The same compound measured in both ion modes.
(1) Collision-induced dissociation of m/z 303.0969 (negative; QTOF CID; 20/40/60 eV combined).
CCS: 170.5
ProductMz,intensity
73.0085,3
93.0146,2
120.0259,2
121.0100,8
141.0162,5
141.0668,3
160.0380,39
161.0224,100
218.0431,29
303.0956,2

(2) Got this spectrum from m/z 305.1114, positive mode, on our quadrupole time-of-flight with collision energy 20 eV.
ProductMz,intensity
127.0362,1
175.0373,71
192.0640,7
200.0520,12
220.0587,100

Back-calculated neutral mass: 304.1042 from 303.0969 as [M-H]-; 304.1041 from 305.1114 as [M+H]+.
Chemical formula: C13H15F3N2O3. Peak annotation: from the [M+H]+ precursor, 220.0587 C9H9F3NO2+, 200.0520 C9H8F2NO2+, 192.0640 C8H9F3NO+, 175.0373 C8H6F3O+. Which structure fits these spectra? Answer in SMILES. CCCNC(=O)NC(=O)COc1cccc(C(F)(F)F)c1.
